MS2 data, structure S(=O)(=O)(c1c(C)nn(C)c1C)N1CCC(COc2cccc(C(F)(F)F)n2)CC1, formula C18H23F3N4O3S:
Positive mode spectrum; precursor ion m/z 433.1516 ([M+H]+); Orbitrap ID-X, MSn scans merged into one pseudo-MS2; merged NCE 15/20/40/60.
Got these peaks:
| m/z | rel. int. | ion |
|---|---|---|
| 173.0379 | 100 | C6H9N2O2S+ |
| 270.1270 | 92 | C12H20N3O2S+ |
| 56.0494 | 59 | C3H6N+ |
| 109.0759 | 8 | C6H9N2+ |
| 125.0708 | 8 |  |
| 43.0291 | 4 |  |
| 137.0821 | 2 |  |
